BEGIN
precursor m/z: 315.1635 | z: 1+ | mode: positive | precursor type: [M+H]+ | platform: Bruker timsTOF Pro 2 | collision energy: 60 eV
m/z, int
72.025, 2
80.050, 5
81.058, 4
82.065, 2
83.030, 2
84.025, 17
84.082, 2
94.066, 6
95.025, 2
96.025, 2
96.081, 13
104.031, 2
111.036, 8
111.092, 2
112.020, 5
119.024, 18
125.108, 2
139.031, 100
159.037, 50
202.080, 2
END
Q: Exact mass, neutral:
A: 314.1554
Q: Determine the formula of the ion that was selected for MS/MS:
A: C14H21F2N4O2+
Q: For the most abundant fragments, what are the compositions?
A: 159.037 C6H5F2N2O+; 139.031 C6H4FN2O+; 119.024 C6H3N2O+; 111.036 C5H4FN2+; 96.081 C6H10N+
Q: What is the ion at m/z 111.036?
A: C5H4FN2+
Q: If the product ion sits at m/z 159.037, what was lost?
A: C8H16N2O
Q: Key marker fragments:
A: 84.082 = tetrahydropyridinium (piperidine type)
Q: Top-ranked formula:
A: C14H20F2N4O2
Q: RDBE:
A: 6
Q: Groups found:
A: amide, tertiary amine, piperidine, morpholine, pyrazole
Q: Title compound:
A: 1-(2,2-difluoroethyl)-5-{6-methyl-octahydro-2H-pyrido[4,3-b][1,4]oxazine-4-carbonyl}-1H-pyrazole
Q: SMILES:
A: CN1CCC2OCCN(C(=O)c3ccnn3CC(F)F)C2C1
